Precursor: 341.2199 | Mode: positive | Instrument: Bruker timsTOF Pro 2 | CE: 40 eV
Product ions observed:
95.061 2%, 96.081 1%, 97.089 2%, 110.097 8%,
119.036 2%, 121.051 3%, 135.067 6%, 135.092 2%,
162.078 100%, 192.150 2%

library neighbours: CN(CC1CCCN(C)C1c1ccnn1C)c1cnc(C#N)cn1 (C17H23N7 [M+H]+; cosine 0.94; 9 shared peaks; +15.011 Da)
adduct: [M+H]+
candidate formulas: C17H24N8 (+0.7 ppm), C13H29FN4O5 (+1.3 ppm), C11H26F2N8O2 (-6.0 ppm), C12H30FN6O2P (-7.5 ppm); 26 CHNOPSFCl formulas within 10 ppm
formula: C17H24N8
smiles: CN(CC1CCCN(C)C1c1ccnn1C)c1ncnc2nc[nH]c12
